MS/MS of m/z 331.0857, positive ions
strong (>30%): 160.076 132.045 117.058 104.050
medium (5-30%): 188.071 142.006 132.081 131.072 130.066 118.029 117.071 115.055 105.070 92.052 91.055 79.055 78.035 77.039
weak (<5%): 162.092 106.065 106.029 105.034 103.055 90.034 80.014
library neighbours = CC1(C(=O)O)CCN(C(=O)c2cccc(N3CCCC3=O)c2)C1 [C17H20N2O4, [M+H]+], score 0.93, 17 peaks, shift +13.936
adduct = [M+H]+
candidate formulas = C14H22Cl2F2S (-0.9 ppm), C17H15ClN2O3 (+3.9 ppm), C14H17Cl2FN4 (-9.1 ppm); 82 CHNOPSFCl formulas within 10 ppm
formula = C17H15ClN2O3
precursor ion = C17H16ClN2O3+
fragments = 160.076 C10H10NO+, 142.006 C6H5ClNO+, 132.081 C9H10N+, 132.045 C8H6NO+, 117.058 C8H7N+, 115.055 C9H7+, 104.050 C7H6N+, 77.039 C6H5+
smiles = O=C(Nc1ccc(O)c(Cl)c1)c1cccc(N2CCCC2=O)c1
name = N-(3-chloro-4-hydroxyphenyl)-3-(2-oxopyrrolidin-1-yl)benzamide
instrument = Bruker timsTOF Pro 2
collision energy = 60 eV
ccs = 182.0
